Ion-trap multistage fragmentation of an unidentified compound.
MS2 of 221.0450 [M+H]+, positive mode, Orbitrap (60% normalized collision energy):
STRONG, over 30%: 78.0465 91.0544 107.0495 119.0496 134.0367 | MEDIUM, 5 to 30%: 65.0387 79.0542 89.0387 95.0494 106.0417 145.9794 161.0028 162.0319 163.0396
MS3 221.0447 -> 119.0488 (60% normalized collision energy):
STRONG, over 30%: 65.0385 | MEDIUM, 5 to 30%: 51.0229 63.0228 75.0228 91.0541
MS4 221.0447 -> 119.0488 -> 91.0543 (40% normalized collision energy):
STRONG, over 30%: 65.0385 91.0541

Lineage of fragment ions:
C11H9O5+ -(C3H2O4)-> C8H7O+ -(CO)-> C7H7+
What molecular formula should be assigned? C11H8O5
Which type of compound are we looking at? Coumarins and derivatives
Structure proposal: O=C(O)COc1ccc2ccc(=O)oc2c1
